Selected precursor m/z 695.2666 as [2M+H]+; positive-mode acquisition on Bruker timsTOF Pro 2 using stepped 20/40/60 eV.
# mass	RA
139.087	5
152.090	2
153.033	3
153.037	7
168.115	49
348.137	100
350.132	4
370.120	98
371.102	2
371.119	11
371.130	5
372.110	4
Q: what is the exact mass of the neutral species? 347.1304. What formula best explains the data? C17H21N3O3S. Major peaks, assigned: 168.115 C8H14N3O+, 139.087 C7H11N2O+. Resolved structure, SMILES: COc1cccc(SCC(=O)N2CCCC(c3nc(C)no3)C2)c1.
